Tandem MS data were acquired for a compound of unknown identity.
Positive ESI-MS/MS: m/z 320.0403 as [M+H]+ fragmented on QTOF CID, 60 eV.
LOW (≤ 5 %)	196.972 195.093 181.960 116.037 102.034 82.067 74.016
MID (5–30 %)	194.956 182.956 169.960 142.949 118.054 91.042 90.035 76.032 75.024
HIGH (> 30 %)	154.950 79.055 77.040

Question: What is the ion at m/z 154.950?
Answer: C6H4Br+
Question: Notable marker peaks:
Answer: 77.040 = phenyl
Question: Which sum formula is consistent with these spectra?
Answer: C14H14BrN3O
Question: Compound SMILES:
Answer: c1(-c2ccccc2Br)noc(C2CC(N)C3CC23)n1
